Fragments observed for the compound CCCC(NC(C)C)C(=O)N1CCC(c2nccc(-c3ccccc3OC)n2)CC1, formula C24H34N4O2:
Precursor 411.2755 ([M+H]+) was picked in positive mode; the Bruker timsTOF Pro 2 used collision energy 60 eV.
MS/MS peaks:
114.128 100 C7H16N+
253.134 66 C16H17N2O+
72.081 59 C4H10N+
238.110 51 C15H14N2O+
237.102 49 C15H13N2O+
268.145 19 C16H18N3O+
223.087 15 C14H11N2O+
225.103 11 C14H13N2O+
199.087 10 C12H11N2O+
270.160 10 C16H20N3O+
210.116 10 C14H14N2+
211.087 9 C13H11N2O+
221.108 8 C15H13N2+
213.102 8 C13H13N2O+
212.094 7 C13H12N2O+
227.118 7 C14H15N2O+
187.087 6 C11H11N2O+
241.134 5 C15H17N2O+
210.080 5 C13H10N2O+
97.076 4 C5H9N2+
